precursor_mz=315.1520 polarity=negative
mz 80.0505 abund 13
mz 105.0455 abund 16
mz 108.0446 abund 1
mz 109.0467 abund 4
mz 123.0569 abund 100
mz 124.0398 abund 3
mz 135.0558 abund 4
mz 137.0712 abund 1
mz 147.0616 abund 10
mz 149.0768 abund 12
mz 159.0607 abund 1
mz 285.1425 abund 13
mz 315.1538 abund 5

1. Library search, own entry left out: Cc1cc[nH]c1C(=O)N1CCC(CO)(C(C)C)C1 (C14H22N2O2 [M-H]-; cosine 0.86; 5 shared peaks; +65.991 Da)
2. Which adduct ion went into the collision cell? [M-H]-
3. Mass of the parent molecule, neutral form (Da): 316.1587
4. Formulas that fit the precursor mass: C13H24F4N2S (-1.1 ppm), C18H21FN2O2 (+1.8 ppm), C10H20N8O4 (-4.7 ppm), C13H27F2O4P (-7.0 ppm), C13H24N4O3S (+7.5 ppm); 33 CHNOPSFCl formulas within 10 ppm
5. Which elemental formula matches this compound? C18H21FN2O2
6. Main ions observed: 285.1425 C17H18FN2O-; 149.0768 C10H10F-; 123.0569 C6H7N2O-; 105.0455 C6H5N2-; 80.0505 C5H6N-
7. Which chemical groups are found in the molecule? amide, alcohol, benzene ring, pyrrolidine, aryl fluoride
8. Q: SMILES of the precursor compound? Cc1cc[nH]c1C(=O)N1CCC(CO)(Cc2ccc(F)cc2)C1
9. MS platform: Bruker timsTOF Pro 2
10. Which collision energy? 40 eV
11. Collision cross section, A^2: 175.9
